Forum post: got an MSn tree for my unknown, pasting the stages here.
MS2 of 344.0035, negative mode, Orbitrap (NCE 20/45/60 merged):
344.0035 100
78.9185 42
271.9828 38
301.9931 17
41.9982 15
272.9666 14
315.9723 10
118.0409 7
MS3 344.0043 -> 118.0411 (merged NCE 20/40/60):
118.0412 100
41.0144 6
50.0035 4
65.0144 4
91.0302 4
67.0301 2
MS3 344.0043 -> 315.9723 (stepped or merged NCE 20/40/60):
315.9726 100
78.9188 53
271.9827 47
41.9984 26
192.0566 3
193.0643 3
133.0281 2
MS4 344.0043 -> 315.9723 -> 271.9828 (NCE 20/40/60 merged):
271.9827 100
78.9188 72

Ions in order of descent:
C15H11BrN3O2- -(C9H7BrO2)-> C6H4N3-
C15H11BrN3O2- -(C2H4)-> C13H7BrN3O2- -(CO2)-> C12H7BrN3-
Give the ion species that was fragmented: [M-H]-. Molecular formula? C15H12BrN3O2. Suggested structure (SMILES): O=C1CCN(C(=O)c2ccc(Br)cc2)c2cnccc2N1.
